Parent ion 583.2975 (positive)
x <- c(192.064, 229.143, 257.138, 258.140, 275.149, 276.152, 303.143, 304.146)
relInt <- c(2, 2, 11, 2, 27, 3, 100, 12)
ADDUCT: [2M+Na]+
FORMULA: C13H20N4O3
FRAGMENTS: 303.143 C13H20N4NaO3+
RDBE: 6
GROUPS: amide, lactam, alcohol, pyrazole
SMILES: CN(C(=O)CN1CCCCC(O)C1=O)c1ccn(C)n1
INSTRUMENT: Bruker timsTOF Pro 2
COLLISION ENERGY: 60 eV
CCS: 238.1
